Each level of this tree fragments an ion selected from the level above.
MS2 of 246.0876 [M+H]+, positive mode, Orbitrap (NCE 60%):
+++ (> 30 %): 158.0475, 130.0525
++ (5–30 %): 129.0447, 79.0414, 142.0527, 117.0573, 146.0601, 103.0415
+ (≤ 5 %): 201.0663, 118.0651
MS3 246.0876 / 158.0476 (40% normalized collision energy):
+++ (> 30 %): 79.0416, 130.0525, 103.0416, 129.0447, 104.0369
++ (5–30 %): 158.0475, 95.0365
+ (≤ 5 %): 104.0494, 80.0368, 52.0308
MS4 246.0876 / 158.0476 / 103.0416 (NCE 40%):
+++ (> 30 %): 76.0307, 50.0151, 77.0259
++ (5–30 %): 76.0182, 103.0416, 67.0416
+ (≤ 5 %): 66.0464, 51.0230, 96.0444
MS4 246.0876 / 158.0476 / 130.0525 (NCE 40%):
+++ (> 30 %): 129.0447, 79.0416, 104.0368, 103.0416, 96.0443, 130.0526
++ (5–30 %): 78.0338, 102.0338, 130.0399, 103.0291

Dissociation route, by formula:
C12H12N3O3+, minus C3H6NO2 gives C9H6N2O+, minus C2HNO gives C7H5N+
C12H12N3O3+, minus C3H6NO2 gives C9H6N2O+, minus CO gives C8H6N2+
Which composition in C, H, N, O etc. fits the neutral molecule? C12H11N3O3
What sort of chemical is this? Bipyridines and oligopyridines
Suggested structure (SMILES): c1ccc(-c2nc(C(N)=O)cc(OC)c2O)nc1
Exam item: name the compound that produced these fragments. Dipyrimicin B
